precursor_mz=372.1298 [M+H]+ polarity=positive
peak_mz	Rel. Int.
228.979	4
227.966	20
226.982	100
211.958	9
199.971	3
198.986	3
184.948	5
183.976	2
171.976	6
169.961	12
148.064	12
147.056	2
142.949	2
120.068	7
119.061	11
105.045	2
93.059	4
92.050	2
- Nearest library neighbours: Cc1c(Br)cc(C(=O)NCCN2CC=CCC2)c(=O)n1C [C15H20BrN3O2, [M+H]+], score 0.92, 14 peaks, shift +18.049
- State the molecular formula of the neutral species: C16H26BrN3O2
- Fragmentation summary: 227.966 C8H7BrNO2+; 226.982 C8H8BrN2O+; 211.958 C7H5BrN2O+; 171.976 C6H7BrN+; 169.961 C6H5BrN+; 148.064 C8H8N2O+; 120.068 C7H8N2+; 119.061 C7H7N2+
- What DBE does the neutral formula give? 5
- Which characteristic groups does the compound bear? amide; tertiary amine; pyridine; aryl bromide
- SMILES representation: Cc1c(Br)cc(C(=O)NC(CC(C)C)CN(C)C)c(=O)n1C
- MS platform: Bruker timsTOF Pro 2
- Collision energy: 60 eV
